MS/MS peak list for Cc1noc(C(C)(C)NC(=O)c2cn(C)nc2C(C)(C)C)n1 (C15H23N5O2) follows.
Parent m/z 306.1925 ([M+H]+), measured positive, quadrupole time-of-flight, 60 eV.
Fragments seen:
peaks = {
    82.029: (784, "C4H4NO+"),
    83.061: (90, "C4H7N2+"),
    84.045: (50, "C4H6NO+"),
    95.061: (85, "C5H7N2+"),
    96.068: (54, "C5H8N2+"),
    97.077: (65, "C5H9N2+"),
    106.066: (42, "C7H8N+"),
    109.040: (1000, "C5H5N2O+"),
    121.077: (88, "C7H9N2+"),
    122.084: (63, "C7H10N2+"),
    123.056: (81, "C6H7N2O+"),
    123.092: (128, "C7H11N2+"),
    137.108: (41, "C8H13N2+"),
    149.072: (151, "C8H9N2O+"),
    165.103: (79, "C9H13N2O+"),
    192.113: 47
}
Ion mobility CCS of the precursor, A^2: 182.4
